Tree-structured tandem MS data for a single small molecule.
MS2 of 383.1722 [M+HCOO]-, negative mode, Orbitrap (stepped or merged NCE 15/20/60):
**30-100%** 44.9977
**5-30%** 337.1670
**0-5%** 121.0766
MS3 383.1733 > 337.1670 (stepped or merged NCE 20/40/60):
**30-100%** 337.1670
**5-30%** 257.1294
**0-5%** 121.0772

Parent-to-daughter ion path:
C20H23N4O4- -(CH2O2)-> C19H21N4O2-
FORMULA	C19H22N4O2
SMILES	O=C(NCc1ccc(N2CCCC2=O)cc1)C1CCn2cncc2C1
